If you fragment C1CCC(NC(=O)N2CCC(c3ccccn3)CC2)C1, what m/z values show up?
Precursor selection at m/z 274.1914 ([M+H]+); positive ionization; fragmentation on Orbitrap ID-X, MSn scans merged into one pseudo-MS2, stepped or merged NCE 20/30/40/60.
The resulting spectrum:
```text
117.057; 31 <C8H7N+>
118.065; 24 <C8H8N+>
130.065; 29 <C9H8N+>
131.073; 28 <C9H9N+>
146.096; 78 <C10H12N+>
163.123; 63 <C10H15N2+>
189.102; 100 <C11H13N2O+>
274.191; 28 <C16H24N3O+>
```
